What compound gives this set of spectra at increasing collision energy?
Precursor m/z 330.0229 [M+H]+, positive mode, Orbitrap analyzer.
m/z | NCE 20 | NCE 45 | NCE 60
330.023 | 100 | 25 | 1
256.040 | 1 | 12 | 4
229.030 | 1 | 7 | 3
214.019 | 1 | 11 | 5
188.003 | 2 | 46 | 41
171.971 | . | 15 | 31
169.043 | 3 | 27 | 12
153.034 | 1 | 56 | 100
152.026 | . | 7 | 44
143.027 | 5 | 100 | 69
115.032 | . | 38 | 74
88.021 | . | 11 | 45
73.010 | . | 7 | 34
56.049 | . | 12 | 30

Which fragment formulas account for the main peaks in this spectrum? 256.040 C11H12Cl2N3+, 214.019 C10H10Cl2N+, 188.003 C8H8Cl2N+, 171.971 C7H4Cl2N+, 169.043 C7H9N2OS+, 152.026 C8H7ClN+, 143.027 C5H7N2OS+, 115.032 C4H7N2S+
Top-ranked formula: C13H13Cl2N3OS
Write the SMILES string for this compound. O=C1CSC(N2CCN(c3ccc(Cl)c(Cl)c3)CC2)=N1
